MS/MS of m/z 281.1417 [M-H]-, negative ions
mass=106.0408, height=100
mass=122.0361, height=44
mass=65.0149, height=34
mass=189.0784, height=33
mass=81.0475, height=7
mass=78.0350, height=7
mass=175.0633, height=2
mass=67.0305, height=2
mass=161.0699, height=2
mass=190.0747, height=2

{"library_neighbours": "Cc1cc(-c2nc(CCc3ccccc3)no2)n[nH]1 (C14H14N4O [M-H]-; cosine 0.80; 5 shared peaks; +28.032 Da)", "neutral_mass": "282.1481", "formula": "C16H18N4O", "smiles": "Cc1cc(-c2nc(C(C)(C)Cc3ccccc3)no2)n[nH]1", "instrument": "Bruker timsTOF Pro 2", "collision_energy": "60 eV", "ccs": "175.2"}
